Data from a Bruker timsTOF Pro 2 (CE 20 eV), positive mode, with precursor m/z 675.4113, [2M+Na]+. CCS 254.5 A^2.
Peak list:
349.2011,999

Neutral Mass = 326.2107
Formula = C19H26N4O
